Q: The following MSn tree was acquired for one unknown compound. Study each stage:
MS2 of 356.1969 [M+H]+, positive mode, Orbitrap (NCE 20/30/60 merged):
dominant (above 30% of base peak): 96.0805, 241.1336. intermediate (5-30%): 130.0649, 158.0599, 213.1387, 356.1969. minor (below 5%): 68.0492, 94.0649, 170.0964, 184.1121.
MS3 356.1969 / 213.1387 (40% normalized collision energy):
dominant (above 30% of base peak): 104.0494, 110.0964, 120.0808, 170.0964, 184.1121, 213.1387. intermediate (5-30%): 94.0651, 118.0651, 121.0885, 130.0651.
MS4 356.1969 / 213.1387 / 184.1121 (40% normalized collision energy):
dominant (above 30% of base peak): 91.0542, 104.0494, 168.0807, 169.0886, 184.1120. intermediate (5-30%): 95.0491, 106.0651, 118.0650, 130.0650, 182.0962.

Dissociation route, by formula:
C20H26N3O3+, minus C6H9NO3 gives C14H17N2+, minus CH3N gives C13H14N+
- Give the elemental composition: C20H25N3O3
- Structure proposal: C1COCCN1C(=O)C1CCCCN1Cc1cc(-c2ccccc2)no1
